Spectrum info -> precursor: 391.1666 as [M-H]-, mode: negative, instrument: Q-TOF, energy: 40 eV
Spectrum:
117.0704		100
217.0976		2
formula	C23H24N2O4
smiles	CCC(=O)N1CCc2cc(C(=O)N3CC(C(=O)O)C(c4ccccc4)C3)ccc21
